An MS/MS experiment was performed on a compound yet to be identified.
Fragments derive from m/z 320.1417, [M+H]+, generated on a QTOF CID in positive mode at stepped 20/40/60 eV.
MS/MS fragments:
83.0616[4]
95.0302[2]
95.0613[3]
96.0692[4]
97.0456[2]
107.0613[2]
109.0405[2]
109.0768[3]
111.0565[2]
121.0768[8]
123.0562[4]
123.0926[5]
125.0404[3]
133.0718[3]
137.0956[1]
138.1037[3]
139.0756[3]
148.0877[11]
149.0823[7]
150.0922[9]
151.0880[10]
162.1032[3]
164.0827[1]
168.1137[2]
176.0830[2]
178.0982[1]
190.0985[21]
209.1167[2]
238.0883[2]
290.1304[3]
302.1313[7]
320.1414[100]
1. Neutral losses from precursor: H2O (water) to 302.1313
2. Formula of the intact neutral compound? C16H18FN3O3
3. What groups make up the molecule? amide, benzene ring, imidazole, aryl fluoride
4. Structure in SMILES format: Cn1ccnc1C1OCCC1NC(=O)COc1ccccc1F
